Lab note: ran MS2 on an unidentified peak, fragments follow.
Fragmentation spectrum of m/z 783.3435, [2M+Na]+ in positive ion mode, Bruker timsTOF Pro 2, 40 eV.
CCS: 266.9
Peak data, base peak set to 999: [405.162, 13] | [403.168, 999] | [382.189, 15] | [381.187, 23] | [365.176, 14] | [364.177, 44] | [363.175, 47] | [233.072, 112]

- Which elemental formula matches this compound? C19H28N2O4S
- Propose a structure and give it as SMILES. CC(C)CC(C)(CC(=O)O)C(=O)N1CCCN(C(=O)c2ccsc2)CC1
